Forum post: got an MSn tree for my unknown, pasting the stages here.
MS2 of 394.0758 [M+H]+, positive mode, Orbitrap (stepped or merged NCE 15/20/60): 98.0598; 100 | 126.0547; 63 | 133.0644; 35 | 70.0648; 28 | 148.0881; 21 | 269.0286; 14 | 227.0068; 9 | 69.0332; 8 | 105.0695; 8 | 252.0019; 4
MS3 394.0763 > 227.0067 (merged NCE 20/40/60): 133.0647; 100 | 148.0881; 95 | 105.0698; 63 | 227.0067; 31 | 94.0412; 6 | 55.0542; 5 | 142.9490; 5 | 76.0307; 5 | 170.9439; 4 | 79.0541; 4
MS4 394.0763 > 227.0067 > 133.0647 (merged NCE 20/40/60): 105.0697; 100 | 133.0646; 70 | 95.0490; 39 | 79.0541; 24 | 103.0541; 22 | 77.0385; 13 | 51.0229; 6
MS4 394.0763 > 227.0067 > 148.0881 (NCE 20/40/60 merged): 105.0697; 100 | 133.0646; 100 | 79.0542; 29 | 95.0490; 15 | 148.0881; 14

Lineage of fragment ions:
C17H21BrN3O3+ -(C7H9N3O2)-> C10H12BrO+ -(Br)-> C10H12O+
Based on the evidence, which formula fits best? C17H20BrN3O3
In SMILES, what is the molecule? CC(C)C(Oc1ccc(Br)cc1)c1noc(CN2CCCC2=O)n1
